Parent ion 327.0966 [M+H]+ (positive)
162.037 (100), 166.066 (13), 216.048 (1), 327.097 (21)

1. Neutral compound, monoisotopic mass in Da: 326.0889
2. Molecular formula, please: C18H15FN2OS
3. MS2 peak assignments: 166.066 C9H9FNO+, 162.037 C9H8NS+
4. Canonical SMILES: O=C(CCSc1ccc2ccccc2n1)Nc1ccc(F)cc1
5. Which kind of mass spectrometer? Orbitrap ID-X
6. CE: 15% (normalized)
